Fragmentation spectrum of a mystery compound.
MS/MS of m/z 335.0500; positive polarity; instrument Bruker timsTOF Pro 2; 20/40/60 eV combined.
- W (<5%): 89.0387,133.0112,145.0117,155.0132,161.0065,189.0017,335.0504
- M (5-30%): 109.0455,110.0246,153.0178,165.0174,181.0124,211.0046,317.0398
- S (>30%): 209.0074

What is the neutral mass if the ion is [M+H]+? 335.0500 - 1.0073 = 334.0427 Da.
Accurate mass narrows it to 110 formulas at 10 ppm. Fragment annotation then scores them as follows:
C13H5F3N6O2 +0.3 ppm, 100%
C15H11FN2O4S +1.1 ppm, 100%
C10H6F4N6O3 -3.1 ppm, 100%
No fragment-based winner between C15H11FN2O4S and C13H5F3N6O2; C15H11FN2O4S is assigned (+1.1 ppm, RDBE 11).
Explained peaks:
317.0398 C15H10FN2O3S+, loss of water (H2O)
209.0074 C10H6FO2S+, loss of C5H6N2O2
181.0124 C9H6FOS+, loss of C6H6N2O3
165.0174 C9H6FS+, loss of C6H6N2O4
109.0455 C7H6F+, loss of C8H6N2O4S; fluorobenzyl
Structural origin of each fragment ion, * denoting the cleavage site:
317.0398 *C(=O)c1sc2cccc(F)c2c1CNC(=O)c1ncoc1C
209.0074 *Cc1c(C(=O)O)sc2cccc(F)c12
181.0124 *C(=O)c1sc2cccc(F)c2c1*
165.0174 *Cc1c(*)sc2cccc(F)c12
The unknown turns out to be 4-fluoro-3-{[(5-methyl-1,3-oxazol-4-yl)formamido]methyl}-1-benzothiophene-2-carboxylic acid; its formula is C15H11FN2O4S and its SMILES is c1(CNC(=O)c2ncoc2C)c(C(=O)O)sc2cccc(F)c12.
